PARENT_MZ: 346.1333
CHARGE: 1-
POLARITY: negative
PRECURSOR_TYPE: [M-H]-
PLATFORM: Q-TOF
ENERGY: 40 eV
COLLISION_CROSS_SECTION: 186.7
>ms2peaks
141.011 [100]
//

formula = C18H22ClN3O2
fragments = 141.011 C7H6ClO-
groups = amide, benzene ring, pyrazole, aryl chloride
smiles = Cc1cc(OCCCC(=O)Nc2c3c(nn2C)CCC3)ccc1Cl
